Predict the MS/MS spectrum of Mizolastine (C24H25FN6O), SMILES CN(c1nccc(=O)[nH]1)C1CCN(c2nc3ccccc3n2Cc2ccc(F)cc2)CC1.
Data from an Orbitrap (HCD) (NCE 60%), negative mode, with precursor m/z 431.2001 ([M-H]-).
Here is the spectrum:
55.0296 <0.219>
68.0136 <0.142>
124.0509 <1.000>
131.0481 <0.942>
144.0559 <0.057>
158.0714 <0.021>
160.0508 <0.032> "C8H6N3O-"
178.0976 <0.061>
240.0931 <0.067> "C14H11FN3-"
